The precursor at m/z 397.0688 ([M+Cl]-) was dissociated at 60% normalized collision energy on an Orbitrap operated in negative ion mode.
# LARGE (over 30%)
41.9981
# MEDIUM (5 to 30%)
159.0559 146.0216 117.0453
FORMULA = C17H13F3N4O2
DIAGNOSTIC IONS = 41.9981 = cyanate
SMILES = O=C(NCCc1nnc(-c2ccccc2)o1)c1ccnc(C(F)(F)F)c1
